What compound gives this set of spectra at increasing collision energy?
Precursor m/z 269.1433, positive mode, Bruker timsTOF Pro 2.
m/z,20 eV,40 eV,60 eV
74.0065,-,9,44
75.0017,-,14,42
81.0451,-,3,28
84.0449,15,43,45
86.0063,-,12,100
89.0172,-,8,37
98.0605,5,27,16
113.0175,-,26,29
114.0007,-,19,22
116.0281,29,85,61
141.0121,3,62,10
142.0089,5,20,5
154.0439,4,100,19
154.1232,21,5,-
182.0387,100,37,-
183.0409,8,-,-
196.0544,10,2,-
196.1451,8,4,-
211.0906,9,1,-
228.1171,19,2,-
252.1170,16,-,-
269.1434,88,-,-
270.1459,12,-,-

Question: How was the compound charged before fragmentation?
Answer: [M+H]+
Question: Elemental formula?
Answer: C12H20N4OS
Question: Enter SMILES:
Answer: Cc1nsc(NC2CCC(=O)NC2C(C)(C)C)n1
Question: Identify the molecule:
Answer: (5R,6S)-6-tert-butyl-5-[(3-methyl-1,2,4-thiadiazol-5-yl)amino]piperidin-2-one
